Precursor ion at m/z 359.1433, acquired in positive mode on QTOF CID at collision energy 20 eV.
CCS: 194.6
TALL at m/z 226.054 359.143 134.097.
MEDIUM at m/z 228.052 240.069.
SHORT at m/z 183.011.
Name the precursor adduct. [M+H]+
Formula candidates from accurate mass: C10H23ClN6O6 (-2.1 ppm), C19H22N2O3S (+2.5 ppm), C16H26N2O3S2 (-6.9 ppm), C19H25ClF2S (+7.4 ppm), C14H20F2N6OS (-7.6 ppm); 89 CHNOPSFCl formulas within 10 ppm
Candidate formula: C19H22N2O3S
Structural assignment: c1cccc(C2CN(C)CCN2C(=O)c2ccc(S(C)(=O)=O)cc2)c1
